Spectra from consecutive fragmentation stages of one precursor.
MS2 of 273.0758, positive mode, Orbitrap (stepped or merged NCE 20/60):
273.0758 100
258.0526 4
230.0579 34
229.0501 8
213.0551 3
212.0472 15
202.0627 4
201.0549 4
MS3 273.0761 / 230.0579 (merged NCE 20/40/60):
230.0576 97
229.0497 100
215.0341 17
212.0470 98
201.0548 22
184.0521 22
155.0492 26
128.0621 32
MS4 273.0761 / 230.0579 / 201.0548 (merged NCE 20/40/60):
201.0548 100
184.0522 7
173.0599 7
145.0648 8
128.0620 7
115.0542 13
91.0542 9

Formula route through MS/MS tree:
C15H13O5+, minus C2H3O gives C13H10O4+, minus CHO gives C12H9O3+
PRECURSOR_TYPE:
[M+H]+
Proposed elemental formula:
C15H12O5
Compound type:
Organoheterocyclic compounds > Benzopyrans > 1-benzopyrans
Proper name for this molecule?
Griseoxanthone C
Which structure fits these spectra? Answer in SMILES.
COc1cc(O)c2c(=O)c3c(C)cc(O)cc3oc2c1
Family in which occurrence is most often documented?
Trichocomaceae
